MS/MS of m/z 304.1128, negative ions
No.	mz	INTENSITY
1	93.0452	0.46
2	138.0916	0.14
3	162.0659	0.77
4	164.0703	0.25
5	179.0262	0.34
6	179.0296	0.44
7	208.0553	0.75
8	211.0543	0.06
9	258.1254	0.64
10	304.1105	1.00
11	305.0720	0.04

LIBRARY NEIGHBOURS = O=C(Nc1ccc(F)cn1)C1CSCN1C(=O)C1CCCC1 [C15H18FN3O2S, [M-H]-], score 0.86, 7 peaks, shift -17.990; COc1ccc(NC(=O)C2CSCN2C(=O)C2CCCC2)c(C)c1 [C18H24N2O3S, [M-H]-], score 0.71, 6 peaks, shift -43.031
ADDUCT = [M-H]-
FORMULA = C15H19N3O2S
PRECURSOR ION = C15H18N3O2S-
FRAGMENTS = 258.1254 C14H16N3O2-; 208.0553 C9H10N3OS-; 162.0659 C8H8N3O-
GROUPS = amide, thioether, pyridine
SMILES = O=C(Nc1ccccn1)C1CSCN1C(=O)C1CCCC1
NAME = 3-cyclopentanecarbonyl-N-(pyridin-2-yl)-1,3-thiazolidine-4-carboxamide
INSTRUMENT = Bruker timsTOF Pro 2
COLLISION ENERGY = 20 eV
CCS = 173.2
